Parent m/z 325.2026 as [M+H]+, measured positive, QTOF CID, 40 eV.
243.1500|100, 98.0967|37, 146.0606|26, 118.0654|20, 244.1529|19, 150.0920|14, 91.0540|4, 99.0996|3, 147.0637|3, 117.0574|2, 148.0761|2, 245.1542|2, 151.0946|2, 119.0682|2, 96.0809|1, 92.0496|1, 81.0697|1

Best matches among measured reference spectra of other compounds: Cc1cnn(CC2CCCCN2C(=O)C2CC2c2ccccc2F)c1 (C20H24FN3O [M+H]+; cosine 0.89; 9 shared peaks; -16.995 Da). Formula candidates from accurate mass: C19H24N4O (+1.0 ppm), C9H22F2N10O (+2.2 ppm), C17H29N2O2P (-4.1 ppm), C12H21FN10 (+5.7 ppm), C11H25FN6O4 (+9.8 ppm); 25 CHNOPSFCl formulas within 10 ppm. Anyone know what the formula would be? C19H24N4O. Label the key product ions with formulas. 243.1500 C15H19N2O+; 150.0920 C9H12NO+; 146.0606 C9H8NO+; 118.0654 C8H8N+; 98.0967 C6H12N+; 91.0540 C7H7+. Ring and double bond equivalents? 10. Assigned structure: Cc1cnn(CC2CCCCN2C(=O)C2CC2c2cccnc2)c1. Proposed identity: 3-(2-{2-[(4-methyl-1H-pyrazol-1-yl)methyl]piperidine-1-carbonyl}cyclopropyl)pyridine.
